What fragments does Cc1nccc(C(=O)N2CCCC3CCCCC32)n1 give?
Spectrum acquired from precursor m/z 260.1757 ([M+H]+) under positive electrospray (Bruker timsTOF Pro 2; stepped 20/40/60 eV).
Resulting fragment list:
m/e RA Ion
260.1761 100 C15H22N3O+
93.0455 28 C5H5N2+
150.0672 26 C7H8N3O+
81.0706 25 C6H9+
138.0670 16 C6H8N3O+
123.1174 7 C9H15+
79.0549 7 C6H7+
242.1660 6 C15H20N3+
121.0405 4 C6H5N2O+
95.0864 3 C7H11+
CCS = 159.6
